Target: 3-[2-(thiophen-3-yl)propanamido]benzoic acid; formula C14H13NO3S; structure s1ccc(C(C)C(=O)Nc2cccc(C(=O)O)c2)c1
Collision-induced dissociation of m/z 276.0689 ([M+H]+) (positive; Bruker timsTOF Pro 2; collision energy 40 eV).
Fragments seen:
[77.040 / 10%; 85.012 / 5%; 90.035 / 3%; 94.066 / 5%; 111.027 / 100%; 118.029 / 3%; 121.029 / 4%; 136.041 / 5%; 146.025 / 4%; 164.035 / 2%]
